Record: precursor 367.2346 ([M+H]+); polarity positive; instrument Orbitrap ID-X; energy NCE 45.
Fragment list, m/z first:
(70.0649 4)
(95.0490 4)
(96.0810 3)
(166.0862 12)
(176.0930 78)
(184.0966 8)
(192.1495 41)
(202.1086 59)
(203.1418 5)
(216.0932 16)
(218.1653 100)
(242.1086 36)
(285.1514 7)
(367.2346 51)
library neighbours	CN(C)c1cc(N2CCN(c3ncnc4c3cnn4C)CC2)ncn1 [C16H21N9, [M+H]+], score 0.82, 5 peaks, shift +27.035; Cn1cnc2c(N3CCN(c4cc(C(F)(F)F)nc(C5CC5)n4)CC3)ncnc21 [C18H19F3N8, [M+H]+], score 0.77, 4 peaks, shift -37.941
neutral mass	366.2280
candidate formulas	C11H30N10O2S (-0.2 ppm), C19H26N8 (-2.0 ppm), C21H29F3N2 (-2.6 ppm), C17H35ClN2O4 (-3.3 ppm); 15 CHNOPSFCl formulas within 5 ppm
formula	C19H26N8
rdbe	11
groups	piperazine; imidazole; pyrimidine
smiles	Cc1nc(N2CCN(c3ncnc4ncn(C)c34)CC2)cc(C(C)(C)C)n1
